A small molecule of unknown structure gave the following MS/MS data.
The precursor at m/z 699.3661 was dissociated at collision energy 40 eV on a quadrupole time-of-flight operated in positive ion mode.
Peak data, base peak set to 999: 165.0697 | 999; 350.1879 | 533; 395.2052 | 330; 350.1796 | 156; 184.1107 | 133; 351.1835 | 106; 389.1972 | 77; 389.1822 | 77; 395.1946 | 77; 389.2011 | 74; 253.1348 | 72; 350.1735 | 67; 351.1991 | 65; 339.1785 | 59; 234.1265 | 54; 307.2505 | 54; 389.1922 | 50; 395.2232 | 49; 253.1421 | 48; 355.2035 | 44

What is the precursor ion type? [2M+H]+
Molecular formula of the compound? C21H23N3O2
Structure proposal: CN(C(=O)CNC(=O)C1CCCN1)C1c2ccccc2-c2ccccc21
Known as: N-(9H-fluoren-9-yl)-N-methyl-2-[(pyrrolidin-2-yl)formamido]acetamide
